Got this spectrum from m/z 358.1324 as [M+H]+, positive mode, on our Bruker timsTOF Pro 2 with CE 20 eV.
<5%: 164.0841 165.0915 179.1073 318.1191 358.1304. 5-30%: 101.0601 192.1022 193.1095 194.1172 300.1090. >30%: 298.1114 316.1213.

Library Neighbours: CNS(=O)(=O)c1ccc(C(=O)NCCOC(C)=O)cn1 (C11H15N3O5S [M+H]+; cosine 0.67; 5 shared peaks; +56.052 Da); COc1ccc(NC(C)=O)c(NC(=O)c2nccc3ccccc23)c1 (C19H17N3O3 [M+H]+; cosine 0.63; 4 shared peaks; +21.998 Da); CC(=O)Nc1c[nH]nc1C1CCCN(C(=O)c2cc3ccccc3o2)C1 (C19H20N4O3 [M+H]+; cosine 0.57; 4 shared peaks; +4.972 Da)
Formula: C16H23NO6S
Precursor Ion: C16H24NO6S+
Smiles: COc1cc2c(cc1OC)CN(S(=O)(=O)CCCOC(C)=O)CC2
